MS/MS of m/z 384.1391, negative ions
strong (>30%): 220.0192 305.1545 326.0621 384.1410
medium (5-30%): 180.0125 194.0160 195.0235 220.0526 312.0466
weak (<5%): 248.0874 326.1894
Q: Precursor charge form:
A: [M-H]-
Q: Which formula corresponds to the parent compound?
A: C20H23N3O3S
Q: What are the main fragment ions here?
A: 326.0621 C16H12N3O3S-, 312.0466 C15H10N3O3S-, 305.1545 C19H19N3O-, 220.0192 C9H6N3O2S-, 195.0235 C8H7N2O2S-, 194.0160 C8H6N2O2S-
Q: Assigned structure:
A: CC(C)COc1ccc(CNc2ncnc3ccc(S(C)(=O)=O)cc23)cc1
Q: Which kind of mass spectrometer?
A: Bruker timsTOF Pro 2
Q: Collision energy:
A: 40 eV
Q: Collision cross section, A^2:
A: 211.6
